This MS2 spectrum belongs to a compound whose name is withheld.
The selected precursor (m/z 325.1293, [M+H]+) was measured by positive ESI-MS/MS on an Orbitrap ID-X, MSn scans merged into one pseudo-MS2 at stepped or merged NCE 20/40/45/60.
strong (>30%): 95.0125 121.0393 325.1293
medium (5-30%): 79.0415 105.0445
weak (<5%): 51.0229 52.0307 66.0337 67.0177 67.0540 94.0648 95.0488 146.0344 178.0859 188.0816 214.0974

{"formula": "C17H16N4O3", "smiles": "O=C(c1ccco1)N1CCCC(c2nc(-c3ccncc3)no2)C1"}
